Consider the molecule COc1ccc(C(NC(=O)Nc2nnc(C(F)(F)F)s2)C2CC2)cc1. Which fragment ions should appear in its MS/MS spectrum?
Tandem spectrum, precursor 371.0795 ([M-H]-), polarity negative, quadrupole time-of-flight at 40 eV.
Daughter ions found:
(167.9849, 100) (112.9678, 10) (109.0014, 5) (72.9869, 3) (126.9706, 2).
Collision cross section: 189.2
